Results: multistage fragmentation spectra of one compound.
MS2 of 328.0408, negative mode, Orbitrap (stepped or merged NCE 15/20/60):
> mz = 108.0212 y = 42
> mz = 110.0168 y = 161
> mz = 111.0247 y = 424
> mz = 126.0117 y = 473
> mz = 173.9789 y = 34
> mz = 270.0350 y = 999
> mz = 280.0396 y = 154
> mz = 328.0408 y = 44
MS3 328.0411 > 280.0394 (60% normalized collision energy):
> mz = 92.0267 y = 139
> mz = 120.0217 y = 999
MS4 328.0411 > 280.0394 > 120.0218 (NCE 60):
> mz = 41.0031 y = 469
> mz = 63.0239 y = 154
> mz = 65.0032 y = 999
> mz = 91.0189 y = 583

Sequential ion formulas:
C12H11FN3O5S- -(CHFO)-> C11H10N3O4S- -(C4H6N3O2S)-> C7H4O2-
- PRECURSOR_TYPE: [M-H]-
- Elemental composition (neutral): C12H12FN3O5S
- Give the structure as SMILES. Cn1ccc(NS(=O)(=O)c2ccc(OCC(=O)O)c(F)c2)n1
